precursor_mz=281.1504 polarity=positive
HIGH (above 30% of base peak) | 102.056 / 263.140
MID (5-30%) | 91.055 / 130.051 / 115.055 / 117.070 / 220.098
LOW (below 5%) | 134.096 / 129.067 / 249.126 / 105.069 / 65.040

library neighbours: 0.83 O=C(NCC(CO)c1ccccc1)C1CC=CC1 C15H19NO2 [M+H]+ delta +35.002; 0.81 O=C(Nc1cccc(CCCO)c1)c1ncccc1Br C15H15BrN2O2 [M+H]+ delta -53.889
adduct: [M+H]+
neutral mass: 280.1423
candidate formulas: C14H20N2O4 (+2.9 ppm), C11H24N2O4S (-9.1 ppm), C14H23ClF2O (+9.2 ppm); 19 CHNOPSFCl formulas within 10 ppm
formula: C14H20N2O4
neutral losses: H2O (water) to 263.140
diagnostic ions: 91.055 = benzyl/tropylium
smiles: COC(=O)N(C)CC(=O)NC(CO)Cc1ccccc1
name: methyl N-{[(1-hydroxy-3-phenylpropan-2-yl)carbamoyl]methyl}-N-methylcarbamate
instrument: Bruker timsTOF Pro 2
collision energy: stepped 20/40/60 eV
